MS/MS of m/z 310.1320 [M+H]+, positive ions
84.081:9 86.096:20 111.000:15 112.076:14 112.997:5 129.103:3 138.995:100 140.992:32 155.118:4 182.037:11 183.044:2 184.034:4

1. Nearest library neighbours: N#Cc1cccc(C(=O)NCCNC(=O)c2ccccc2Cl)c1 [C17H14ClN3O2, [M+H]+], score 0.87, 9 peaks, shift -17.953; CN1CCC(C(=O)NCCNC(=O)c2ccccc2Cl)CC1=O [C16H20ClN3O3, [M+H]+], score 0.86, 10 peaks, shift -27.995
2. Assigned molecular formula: C15H20ClN3O2
3. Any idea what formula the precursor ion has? C15H21ClN3O2+
4. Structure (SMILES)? C=C(C)CN(C)C(=O)NCCNC(=O)c1ccc(Cl)cc1
5. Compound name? 4-chloro-N-(2-{[methyl(2-methylprop-2-en-1-yl)carbamoyl]amino}ethyl)benzamide
6. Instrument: Bruker timsTOF Pro 2
7. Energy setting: 40 eV
8. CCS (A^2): 176.6
